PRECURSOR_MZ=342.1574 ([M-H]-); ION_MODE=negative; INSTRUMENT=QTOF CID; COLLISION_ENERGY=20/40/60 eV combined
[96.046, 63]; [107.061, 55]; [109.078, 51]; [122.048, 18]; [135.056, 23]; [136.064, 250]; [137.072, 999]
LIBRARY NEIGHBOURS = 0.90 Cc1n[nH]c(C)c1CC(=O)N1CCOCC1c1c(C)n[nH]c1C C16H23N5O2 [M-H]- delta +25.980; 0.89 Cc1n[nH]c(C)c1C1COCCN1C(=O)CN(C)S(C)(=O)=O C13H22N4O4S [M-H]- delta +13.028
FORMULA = C17H21N5O3
PRECURSOR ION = C17H20N5O3-
FRAGMENTS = 137.072 C7H9N2O-, 109.078 C6H9N2-, 107.061 C6H7N2-, 96.046 C5H6NO-
GROUPS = amide, pyridine, morpholine, pyrazole
SMILES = CNC(=O)c1ccc(C(=O)N2CCOCC2c2c(C)n[nH]c2C)cn1
